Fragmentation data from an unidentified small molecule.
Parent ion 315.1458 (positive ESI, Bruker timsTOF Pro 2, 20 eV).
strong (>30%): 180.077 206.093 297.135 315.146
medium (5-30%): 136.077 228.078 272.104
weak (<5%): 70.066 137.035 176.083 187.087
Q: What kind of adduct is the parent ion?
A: [M+H]+
Q: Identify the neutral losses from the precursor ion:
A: H2O (water) to 297.135
Q: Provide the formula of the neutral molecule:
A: C16H18N4O3
Q: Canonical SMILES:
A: COc1cc(C(=O)N2CCN(c3ccccc3O)CC2)ncn1
